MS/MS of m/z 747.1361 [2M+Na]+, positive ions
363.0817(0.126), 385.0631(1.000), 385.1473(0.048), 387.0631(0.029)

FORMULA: C17H15FN2O4S
INSTRUMENT: Bruker timsTOF Pro 2
COLLISION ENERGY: 40 eV
CCS: 251.6
